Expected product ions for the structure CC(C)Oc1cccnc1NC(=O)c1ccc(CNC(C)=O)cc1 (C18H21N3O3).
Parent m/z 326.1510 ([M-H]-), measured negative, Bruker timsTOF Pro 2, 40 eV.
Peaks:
strong (>30%): 135.0203
medium (5-30%): 266.0935 284.1044
weak (<5%): 107.0247 283.0960
Ion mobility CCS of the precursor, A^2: 189.1
